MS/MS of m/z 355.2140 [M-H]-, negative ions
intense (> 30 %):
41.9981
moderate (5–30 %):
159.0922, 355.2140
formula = C20H28N4O2
fragments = 159.0922 C10H11N2-; 41.9981 CNO-
diagnostic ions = 41.9981 = cyanate
groups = tertiary amine; urea; benzene ring; indole; morpholine; pyrrolidine
smiles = O=C(NCCc1c[nH]c2ccccc12)N1CCCC1CN1CCOCC1
instrument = Orbitrap ID-X
collision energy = NCE 45%
